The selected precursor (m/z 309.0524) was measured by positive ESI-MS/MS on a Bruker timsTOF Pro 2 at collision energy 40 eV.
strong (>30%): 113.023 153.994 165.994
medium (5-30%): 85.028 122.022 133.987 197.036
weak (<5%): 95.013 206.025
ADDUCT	[M+H]+
CANDIDATE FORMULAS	C11H11F3N2O3S (+2.8 ppm), C7H10F5N4O2P (-3.3 ppm), C12H18FO2PS2 (-6.0 ppm), C12H12F3O4P (+8.4 ppm); 81 CHNOPSFCl formulas within 10 ppm
FORMULA	C11H11F3N2O3S
FRAGMENTS	133.987 C4H2F2NS+, 113.023 C5H5O3+, 85.028 C4H5O2+
SMILES	CN(Cc1nc(C(F)(F)F)cs1)C(=O)C1CC1C(=O)O
